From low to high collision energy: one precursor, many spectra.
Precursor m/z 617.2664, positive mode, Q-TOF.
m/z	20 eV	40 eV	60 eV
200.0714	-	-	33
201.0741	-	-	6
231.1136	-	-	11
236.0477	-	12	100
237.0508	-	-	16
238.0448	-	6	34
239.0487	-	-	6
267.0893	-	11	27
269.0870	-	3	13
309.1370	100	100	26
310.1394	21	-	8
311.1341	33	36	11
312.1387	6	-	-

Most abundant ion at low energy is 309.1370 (C16H22ClN2O2+); at high energy it is 236.0477 (C12H11ClNO2+).
What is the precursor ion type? [2M+H]+. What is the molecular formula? C16H21ClN2O2. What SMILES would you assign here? CC(C)N(C)C(=O)c1ccc(Cl)c(NC(=O)C2CCC2)c1.
